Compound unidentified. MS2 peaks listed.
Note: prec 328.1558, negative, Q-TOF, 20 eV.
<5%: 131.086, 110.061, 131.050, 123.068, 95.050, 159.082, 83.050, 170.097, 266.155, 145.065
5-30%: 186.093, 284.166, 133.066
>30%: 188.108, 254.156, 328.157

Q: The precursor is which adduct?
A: [M-H]-
Q: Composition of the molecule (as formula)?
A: C19H23NO4
Q: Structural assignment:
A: Cc1cc(CN2CCC(c3ccccc3)C(CO)C2)oc1C(=O)O
